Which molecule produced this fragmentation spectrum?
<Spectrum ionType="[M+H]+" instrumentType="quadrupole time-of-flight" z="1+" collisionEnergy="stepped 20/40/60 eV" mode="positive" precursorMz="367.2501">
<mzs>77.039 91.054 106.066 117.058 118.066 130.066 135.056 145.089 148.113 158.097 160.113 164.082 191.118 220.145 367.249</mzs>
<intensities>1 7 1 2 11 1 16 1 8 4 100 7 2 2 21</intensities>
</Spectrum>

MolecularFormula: C22H30N4O
What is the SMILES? CC(C)(C)n1nc(C2CC2)cc1C(=O)NCc1ccccc1N1CCCC1
